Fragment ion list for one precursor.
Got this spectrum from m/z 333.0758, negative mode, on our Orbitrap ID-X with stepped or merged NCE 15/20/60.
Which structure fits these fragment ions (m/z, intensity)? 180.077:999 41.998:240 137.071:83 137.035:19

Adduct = [M-H]-
Neutral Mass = 334.0833
Diagnostic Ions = 41.998 = cyanate
Formula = C15H15ClN4O3
Groups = urea; benzene ring; pyrrolidine; pyrimidine; aryl chloride
Smiles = O=C(Nc1ccccc1Cl)N1CCC(c2cc(=O)[nH]c(=O)[nH]2)C1
Name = N-(2-chlorophenyl)-3-(2,6-dioxo-1,2,3,6-tetrahydropyrimidin-4-yl)pyrrolidine-1-carboxamide
